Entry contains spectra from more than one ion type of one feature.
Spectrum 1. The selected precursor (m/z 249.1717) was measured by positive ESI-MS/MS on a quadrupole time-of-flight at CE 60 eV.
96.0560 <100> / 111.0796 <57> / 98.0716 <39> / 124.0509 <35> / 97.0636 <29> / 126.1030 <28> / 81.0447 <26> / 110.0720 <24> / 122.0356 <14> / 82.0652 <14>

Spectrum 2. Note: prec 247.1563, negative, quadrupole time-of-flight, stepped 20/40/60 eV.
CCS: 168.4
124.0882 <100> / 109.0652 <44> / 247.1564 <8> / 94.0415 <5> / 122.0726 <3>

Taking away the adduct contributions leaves 248.1644 from 249.1717 as [M+H]+; 248.1636 from 247.1563 as [M-H]-.
Q: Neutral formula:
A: C13H20N4O
Q: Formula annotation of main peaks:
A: from the [M+H]+ precursor, 126.1030 C6H12N3+, 124.0509 C5H6N3O+, 98.0716 C4H8N3+, 96.0560 C4H6N3+, 81.0447 C4H5N2+
Q: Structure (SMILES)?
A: CCc1cc(NC(=O)NC2CC3CC3C2)n(C)n1
